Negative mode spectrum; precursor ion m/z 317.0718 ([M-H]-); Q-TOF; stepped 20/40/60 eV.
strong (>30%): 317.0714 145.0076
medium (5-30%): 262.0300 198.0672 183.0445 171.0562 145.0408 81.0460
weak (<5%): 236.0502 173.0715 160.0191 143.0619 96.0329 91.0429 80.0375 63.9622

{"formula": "C14H14N4O3S", "rdbe": "10", "smiles": "C#CCNC(=O)c1ccccc1NS(=O)(=O)c1cn(C)cn1"}
